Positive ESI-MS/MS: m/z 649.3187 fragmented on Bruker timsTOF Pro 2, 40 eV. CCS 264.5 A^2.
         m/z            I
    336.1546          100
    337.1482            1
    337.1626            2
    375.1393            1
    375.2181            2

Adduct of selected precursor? [2M+Na]+. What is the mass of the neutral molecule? 313.1651. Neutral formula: C15H19N7O. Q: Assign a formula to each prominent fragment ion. 336.1546 C15H19N7NaO+.
